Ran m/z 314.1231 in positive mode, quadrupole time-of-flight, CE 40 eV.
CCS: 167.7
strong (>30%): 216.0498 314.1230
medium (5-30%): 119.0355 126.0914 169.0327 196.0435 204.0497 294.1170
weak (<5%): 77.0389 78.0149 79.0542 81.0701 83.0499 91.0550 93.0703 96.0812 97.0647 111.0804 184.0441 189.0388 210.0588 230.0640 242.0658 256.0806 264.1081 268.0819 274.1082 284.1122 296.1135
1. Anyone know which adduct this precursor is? [M+H]+
2. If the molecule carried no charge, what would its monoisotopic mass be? 313.1150
3. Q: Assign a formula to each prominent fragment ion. 294.1170 C13H14F2N5O+, 216.0498 C7H5F3N5+, 204.0497 C6H5F3N5+, 126.0914 C7H12NO+, 119.0355 C5H3N4+
4. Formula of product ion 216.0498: C7H5F3N5+
5. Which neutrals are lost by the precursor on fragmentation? FH (hydrogen fluoride) to 294.1170
6. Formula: C13H14F3N5O
7. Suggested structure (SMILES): C1OCCC12CCN(c1nc(C(F)(F)F)nc3[nH]cnc13)C2
